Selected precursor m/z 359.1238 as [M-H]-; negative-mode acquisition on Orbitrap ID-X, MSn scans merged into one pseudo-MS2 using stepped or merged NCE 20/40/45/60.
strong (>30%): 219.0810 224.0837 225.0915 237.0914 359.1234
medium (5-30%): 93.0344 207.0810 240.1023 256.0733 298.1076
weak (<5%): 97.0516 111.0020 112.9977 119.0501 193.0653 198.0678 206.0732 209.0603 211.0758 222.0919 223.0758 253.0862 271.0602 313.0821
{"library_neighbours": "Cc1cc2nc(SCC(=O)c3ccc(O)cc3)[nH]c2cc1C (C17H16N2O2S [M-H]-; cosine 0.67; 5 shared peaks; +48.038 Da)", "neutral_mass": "360.1321", "formula": "C18H20N2O6", "fragments": "298.1076 C17H16NO4-, 256.0733 C15H12O4-, 240.1023 C15H14NO2-, 237.0914 C16H13O2-, 225.0915 C15H13O2-, 224.0837 C15H12O2-, 222.0919 C15H12NO-, 93.0344 C6H5O-", "name": "L,L-dityrosine", "smiles": "NC(Cc1ccc(O)c(-c2cc(CC(N)C(=O)O)ccc2O)c1)C(=O)O"}
